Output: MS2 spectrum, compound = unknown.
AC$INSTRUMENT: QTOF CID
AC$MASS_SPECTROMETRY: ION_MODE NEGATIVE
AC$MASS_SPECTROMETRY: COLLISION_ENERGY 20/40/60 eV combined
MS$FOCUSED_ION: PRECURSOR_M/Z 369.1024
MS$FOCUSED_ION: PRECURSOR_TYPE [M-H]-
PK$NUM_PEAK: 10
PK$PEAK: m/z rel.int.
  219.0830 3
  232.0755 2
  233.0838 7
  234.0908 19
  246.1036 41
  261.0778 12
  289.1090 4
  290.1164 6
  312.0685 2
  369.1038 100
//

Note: [M-H]- assumed; M = 369.1024 + 1.0073 = 370.1097 Da.
Taking C18H18N4O3S from the 124 candidates at 10 ppm (-0.8 ppm error, RDBE 12).
So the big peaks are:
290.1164 C17H14N4O-, loss of CH3O2S
289.1090 C17H13N4O-, loss of CH4O2S
261.0778 C15H9N4O-, loss of C3H8O2S
233.0838 C14H9N4-, loss of C4H8O3S
Annotated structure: N-{4-[(6-methanesulfonylquinazolin-4-yl)amino]phenyl}propanamide (C18H18N4O3S), CCC(=O)Nc1ccc(Nc2ncnc3ccc(S(C)(=O)=O)cc23)cc1
